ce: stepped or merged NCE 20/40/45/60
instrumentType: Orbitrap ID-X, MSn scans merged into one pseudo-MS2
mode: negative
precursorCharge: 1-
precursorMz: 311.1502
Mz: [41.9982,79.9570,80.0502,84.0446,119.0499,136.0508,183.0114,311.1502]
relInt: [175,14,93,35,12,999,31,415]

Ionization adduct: [M-H]-. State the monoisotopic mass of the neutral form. 312.1586. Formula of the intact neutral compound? C17H20N4O2. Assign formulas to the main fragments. 80.0502 C5H6N-, 41.9982 CNO-. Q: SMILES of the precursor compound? Cc1[nH]nc(NC(=O)c2ccc(CN3CCCC3=O)cc2)c1C.
